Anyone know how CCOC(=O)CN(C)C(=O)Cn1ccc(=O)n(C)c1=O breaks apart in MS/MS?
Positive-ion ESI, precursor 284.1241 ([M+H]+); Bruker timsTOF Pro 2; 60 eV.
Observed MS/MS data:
67.0416=4% <C4H5N+>
72.0444=3% <C3H6NO+>
80.0495=5%
81.0452=5% <C4H5N2+>
82.0288=100% <C4H4NO+>
83.0608=3% <C4H7N2+>
84.0436=2% <C4H6NO+>
94.0538=5% <C5H6N2+>
95.0580=4%
96.0077=10% <C4H2NO2+>
96.0692=3% <C5H8N2+>
102.0572=3% <C4H8NO2+>
108.0688=3%
153.0692=2%
